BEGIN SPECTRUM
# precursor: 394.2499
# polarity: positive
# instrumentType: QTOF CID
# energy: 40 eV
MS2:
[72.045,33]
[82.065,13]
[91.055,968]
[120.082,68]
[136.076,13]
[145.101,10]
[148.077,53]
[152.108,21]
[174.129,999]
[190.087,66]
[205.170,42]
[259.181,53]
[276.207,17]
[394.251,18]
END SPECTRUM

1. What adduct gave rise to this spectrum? [M+H]+
2. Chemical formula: C24H31N3O2
3. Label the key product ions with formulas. 174.129 C12H16N+; 120.082 C8H10N+; 91.055 C7H7+
4. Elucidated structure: CN(C(=O)CCNC(=O)Cc1ccccc1)C1CCN(Cc2ccccc2)CC1
